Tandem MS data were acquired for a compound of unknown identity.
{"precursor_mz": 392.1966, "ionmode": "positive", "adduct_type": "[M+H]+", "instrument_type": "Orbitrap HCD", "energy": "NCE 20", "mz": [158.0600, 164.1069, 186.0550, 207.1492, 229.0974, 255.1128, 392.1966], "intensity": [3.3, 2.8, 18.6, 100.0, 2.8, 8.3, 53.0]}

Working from [M+H]+: M = 392.1966 - 1.0073 = 391.1893 Da.
37 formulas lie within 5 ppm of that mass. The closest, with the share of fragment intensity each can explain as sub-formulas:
C23H25N3O3 -0.7 ppm, 100%
C18H26ClN7O +1.5 ppm, 100%
C17H26N7O2P +2.0 ppm, 100%
C16H22FN9O2 +3.3 ppm, 100%
C20H26FN3O4 -3.6 ppm, 100%
Equal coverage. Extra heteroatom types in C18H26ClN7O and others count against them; C23H25N3O3 stands (-0.7 ppm, RDBE 13).
How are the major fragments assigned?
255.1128 C15H15N2O2+, loss of C8H11NO
207.1492 C12H19N2O+, loss of C11H7NO2
186.0550 C11H8NO2+, loss of C12H18N2O
158.0600 C10H8NO+, loss of C13H18N2O2
Fragmentation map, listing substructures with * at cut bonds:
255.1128 *CCN(CC*)C(=O)Cc1cc2ccccc2c(=O)[nH]1
207.1492 *N1CCN(c2ccccc2OCC)CC1
186.0550 *C(=O)Cc1cc2ccccc2c(=O)[nH]1
158.0600 *Cc1cc2ccccc2c(=O)[nH]1
Structure: CCOc1ccccc1N1CCN(C(=O)Cc2cc3ccccc3c(=O)[nH]2)CC1 (C23H25N3O3).
